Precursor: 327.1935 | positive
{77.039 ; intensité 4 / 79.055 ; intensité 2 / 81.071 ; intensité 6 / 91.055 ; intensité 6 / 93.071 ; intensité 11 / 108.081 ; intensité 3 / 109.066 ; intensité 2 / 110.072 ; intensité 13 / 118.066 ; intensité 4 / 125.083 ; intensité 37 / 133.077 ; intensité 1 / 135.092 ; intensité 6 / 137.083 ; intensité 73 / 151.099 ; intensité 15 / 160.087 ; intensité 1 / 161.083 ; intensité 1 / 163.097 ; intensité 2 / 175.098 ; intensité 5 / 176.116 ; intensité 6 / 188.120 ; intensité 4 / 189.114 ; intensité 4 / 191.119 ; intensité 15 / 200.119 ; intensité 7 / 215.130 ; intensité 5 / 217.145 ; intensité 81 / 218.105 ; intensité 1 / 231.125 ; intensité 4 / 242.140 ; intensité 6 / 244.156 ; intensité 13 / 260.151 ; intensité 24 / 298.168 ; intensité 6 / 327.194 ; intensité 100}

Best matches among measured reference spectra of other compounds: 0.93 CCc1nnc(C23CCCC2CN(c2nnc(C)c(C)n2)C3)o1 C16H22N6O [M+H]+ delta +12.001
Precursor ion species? [M+H]+
What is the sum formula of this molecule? C17H22N6O
Determine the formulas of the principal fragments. 217.145 C12H17N4+, 137.083 C6H9N4+, 125.083 C5H9N4+
Precursor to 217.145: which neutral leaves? C5H6N2O
Structure, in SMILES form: C12(c3nnc(C4CC4)o3)CCCC1CN(c1nnc(C)c(C)n1)C2
MS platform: Bruker timsTOF Pro 2
Energy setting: 40 eV
Collision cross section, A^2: 180.4
